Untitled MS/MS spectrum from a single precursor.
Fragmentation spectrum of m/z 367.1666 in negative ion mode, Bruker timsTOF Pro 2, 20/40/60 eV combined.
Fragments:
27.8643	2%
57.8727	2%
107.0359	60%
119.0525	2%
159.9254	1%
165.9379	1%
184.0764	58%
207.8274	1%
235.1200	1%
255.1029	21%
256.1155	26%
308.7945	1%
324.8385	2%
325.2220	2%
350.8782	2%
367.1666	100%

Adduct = [M-H]-
Neutral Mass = 368.1736
Formula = C21H24N2O4
Rdbe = 11
Groups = amide, benzene ring
Smiles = C1CC(C(=O)NC(C)C(=O)Nc2ccc(Oc3ccccc3)cc2)CCO1
Name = 2-[(oxan-4-yl)formamido]-N-(4-phenoxyphenyl)propanamide
